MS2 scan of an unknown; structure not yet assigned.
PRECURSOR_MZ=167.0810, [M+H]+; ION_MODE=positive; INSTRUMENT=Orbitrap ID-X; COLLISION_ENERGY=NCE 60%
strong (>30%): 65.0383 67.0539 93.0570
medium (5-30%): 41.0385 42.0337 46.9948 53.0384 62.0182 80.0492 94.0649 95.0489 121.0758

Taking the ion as [M+H]+, the neutral mass is 167.0810 - 1.0073 = 166.0737 Da.
The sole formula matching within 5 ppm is C8H10N2O2, at -3.0 ppm with RDBE 5.
Fragment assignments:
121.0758 C7H9N2+, loss of formic acid (or H2O + CO) (CH2O2)
93.0570 C6H7N+, loss of C2H4NO2
41.0385 C3H5+, loss of C5H6N2O2
Substructure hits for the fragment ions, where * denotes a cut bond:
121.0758 *Cn1cc(C2CC2)cn1
Hence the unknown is O=C(O)Cn1cc(C2CC2)cn1, corresponding to C8H10N2O2.
